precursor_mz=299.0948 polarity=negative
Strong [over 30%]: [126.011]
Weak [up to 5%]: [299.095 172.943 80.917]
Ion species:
[M-H]-
What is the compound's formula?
C17H17ClN2O
Give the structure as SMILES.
c12ccccc1C(NC(=O)Nc1ccc(Cl)cc1)CCC2
Which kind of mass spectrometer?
Orbitrap ID-X, MSn scans merged into one pseudo-MS2
Energy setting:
stepped or merged NCE 20/30/40/60
